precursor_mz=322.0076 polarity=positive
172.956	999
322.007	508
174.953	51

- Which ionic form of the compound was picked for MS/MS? [M+H]+
- Monoisotopic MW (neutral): 320.9993
- Empirical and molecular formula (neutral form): C12H13Cl2NO3S
- Calculated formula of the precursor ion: C12H14Cl2NO3S+
- Degree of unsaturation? 6
- Any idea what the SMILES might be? CS(=O)(=O)C1CCN(C(=O)c2cc(Cl)cc(Cl)c2)C1
- MS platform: Bruker timsTOF Pro 2
- Energy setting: 20 eV
- CCS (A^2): 168.9
